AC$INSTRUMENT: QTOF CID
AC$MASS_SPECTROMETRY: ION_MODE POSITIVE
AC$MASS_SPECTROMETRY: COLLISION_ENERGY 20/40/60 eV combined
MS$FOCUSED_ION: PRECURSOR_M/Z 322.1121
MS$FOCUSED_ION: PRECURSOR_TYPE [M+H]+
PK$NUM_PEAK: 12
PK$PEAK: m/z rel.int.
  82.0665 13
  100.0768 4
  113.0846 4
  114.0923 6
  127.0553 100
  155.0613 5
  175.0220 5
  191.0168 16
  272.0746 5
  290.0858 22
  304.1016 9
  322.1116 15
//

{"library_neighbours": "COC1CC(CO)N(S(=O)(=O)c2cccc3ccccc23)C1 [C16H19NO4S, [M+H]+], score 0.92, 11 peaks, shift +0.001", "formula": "C16H19NO4S", "fragments": "290.0858 C15H16NO3S+; 191.0168 C10H7O2S+; 127.0553 C10H7+", "smiles": "COC1CC(CO)N(S(=O)(=O)c2ccc3ccccc3c2)C1"}
